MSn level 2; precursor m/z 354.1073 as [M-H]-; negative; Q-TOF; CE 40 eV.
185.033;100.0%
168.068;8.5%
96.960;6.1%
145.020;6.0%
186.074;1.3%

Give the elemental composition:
C16H16F3N3O3
Which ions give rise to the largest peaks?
185.033 C8H4F3N2-; 168.068 C8H10NO3-; 145.020 C8H2FN2-
Degrees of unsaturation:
9
Predicted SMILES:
O=C(NC1CCC(C(=O)O)CC1)c1c(C(F)(F)F)nc2ccccn12
